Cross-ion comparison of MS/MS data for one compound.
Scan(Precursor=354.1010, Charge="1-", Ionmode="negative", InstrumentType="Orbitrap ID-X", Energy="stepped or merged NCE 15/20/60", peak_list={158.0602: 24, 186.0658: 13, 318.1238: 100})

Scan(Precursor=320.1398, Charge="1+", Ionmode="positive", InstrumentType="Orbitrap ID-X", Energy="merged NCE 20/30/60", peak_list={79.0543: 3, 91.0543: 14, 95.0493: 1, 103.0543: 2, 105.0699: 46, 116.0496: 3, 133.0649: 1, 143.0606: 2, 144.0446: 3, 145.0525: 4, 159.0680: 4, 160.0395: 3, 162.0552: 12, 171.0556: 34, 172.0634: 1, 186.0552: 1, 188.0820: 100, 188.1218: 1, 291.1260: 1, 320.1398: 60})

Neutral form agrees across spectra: 319.1316 from 354.1010 as [M+Cl]-; 319.1325 from 320.1398 as [M+H]+.
- What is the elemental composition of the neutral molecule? C19H17N3O2
- Which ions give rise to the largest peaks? from the [M+Cl]- precursor, 318.1238 C19H16N3O2-
- Structure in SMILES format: O=C(CCc1ccccc1)NN=Cc1ccc2cccc(O)c2n1
- Putative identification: N'-((8-Hydroxy-2-quinolinyl)methylene)-3-phenylpropanohydrazide
